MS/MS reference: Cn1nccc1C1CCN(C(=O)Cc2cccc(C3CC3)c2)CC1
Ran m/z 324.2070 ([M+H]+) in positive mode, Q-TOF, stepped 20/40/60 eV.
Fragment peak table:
#m/z (Th)	Relative intensity
84.082	13
91.055	16
109.077	2
115.055	7
116.063	11
129.071	4
131.086	37
166.135	69
324.208	100
